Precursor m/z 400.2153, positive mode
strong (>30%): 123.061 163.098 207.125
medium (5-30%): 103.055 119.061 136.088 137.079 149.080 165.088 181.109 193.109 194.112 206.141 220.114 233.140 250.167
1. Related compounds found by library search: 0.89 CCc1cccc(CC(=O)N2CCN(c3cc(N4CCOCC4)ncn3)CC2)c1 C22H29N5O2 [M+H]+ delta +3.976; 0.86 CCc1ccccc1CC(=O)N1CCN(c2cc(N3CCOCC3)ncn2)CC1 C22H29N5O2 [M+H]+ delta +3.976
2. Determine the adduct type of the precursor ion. [M+H]+
3. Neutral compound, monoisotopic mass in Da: 399.2071
4. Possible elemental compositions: C15H32Cl2FN7 (0.0 ppm), C21H26FN5O2 (+2.4 ppm), C16H27ClFN9 (+4.6 ppm), C16H24F3N9 (-6.6 ppm), C23H29NO5 (+8.6 ppm); 60 CHNOPSFCl formulas within 10 ppm
5. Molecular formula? C21H26FN5O2
6. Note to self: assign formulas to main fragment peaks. 220.114 C13H15FNO+, 163.098 C8H11N4+, 123.061 C8H8F+
7. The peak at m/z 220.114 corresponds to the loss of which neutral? C8H12N4O
8. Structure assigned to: 2-(2-fluoro-5-methylphenyl)-1-{4-[6-(morpholin-4-yl)pyrimidin-4-yl]piperazin-1-yl}ethan-1-one
9. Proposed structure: Cc1ccc(F)c(CC(=O)N2CCN(c3cc(N4CCOCC4)ncn3)CC2)c1
10. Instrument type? Bruker timsTOF Pro 2
11. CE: 60 eV
12. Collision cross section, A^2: 196.1
